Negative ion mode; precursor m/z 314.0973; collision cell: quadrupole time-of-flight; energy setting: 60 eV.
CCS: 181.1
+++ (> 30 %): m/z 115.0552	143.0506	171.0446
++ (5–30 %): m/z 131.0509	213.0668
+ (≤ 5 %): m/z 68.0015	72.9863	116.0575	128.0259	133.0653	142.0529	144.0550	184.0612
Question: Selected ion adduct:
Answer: [M-H]-
Question: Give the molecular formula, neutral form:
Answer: C16H17N3O2S
Question: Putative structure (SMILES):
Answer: Cc1ccc2occ(CC(=O)Nc3nnc(C(C)C)s3)c2c1
